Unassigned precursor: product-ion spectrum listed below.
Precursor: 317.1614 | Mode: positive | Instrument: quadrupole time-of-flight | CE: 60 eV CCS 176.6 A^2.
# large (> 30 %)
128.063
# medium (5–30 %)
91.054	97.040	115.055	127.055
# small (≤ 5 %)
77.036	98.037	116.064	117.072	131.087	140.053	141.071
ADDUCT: [M+H]+
NEUTRAL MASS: 316.1535
PRECURSOR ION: C16H21N4O3+
FRAGMENTS: 128.063 C10H8+, 127.055 C10H7+, 115.055 C9H7+
DIAGNOSTIC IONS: 91.054 = benzyl/tropylium
FORMULA: C16H20N4O3
SMILES: Cc1nc(CNC(=O)NCC2CCOC2c2ccccc2)no1
